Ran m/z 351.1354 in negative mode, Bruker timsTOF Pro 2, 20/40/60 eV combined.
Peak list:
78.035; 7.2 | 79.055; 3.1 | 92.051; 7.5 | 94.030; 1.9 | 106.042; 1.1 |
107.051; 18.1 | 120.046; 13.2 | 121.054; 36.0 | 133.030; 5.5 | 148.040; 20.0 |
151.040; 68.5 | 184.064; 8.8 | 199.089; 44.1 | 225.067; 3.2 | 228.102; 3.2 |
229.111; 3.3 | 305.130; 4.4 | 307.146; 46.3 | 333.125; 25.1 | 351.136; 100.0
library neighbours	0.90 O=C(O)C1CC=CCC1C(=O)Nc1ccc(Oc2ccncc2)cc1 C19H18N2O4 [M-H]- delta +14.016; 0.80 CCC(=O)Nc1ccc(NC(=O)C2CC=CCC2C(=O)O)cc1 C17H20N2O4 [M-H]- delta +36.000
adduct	[M-H]-
neutral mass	352.1423
formula	C20H20N2O4
neutral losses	H2O (water) to 333.125, CO2 (carbon dioxide) to 307.146
rdbe	12
smiles	Cc1cc(NC(=O)C2CC=CCC2C(=O)O)ccc1Oc1cccnc1
